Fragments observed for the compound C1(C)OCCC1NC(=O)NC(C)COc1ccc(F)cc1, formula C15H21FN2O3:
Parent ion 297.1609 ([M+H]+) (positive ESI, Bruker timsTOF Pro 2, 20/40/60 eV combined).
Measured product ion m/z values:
75.0232 24
77.0389 26
83.0296 78
84.0812 182
85.0653 83
95.0298 122
97.0453 57
99.0554 23
102.0919 659
111.0245 115
113.0404 22
125.0404 311
153.0719 253
170.0982 1000
185.1289 29
297.1620 913
